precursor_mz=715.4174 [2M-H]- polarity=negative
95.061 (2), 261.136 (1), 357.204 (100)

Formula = C18H26N6O2
Fragments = 357.204 C18H25N6O2-
Smiles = CCN1C(=O)CCC(CNC(=O)c2n[nH]c(C)c2C)C1c1cnn(C)c1
Instrument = Bruker timsTOF Pro 2
Collision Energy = stepped 20/40/60 eV
Ccs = 255.9
